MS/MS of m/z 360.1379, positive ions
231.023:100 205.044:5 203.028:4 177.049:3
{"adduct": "[M+H]+", "neutral_mass": "359.1304", "formula": "C18H21N3O3S", "smiles": "CC1(C)CC(NC(=O)c2sccc2NC(=O)c2ccncc2)CCO1", "instrument": "Bruker timsTOF Pro 2", "collision_energy": "40 eV", "ccs": "199.9"}
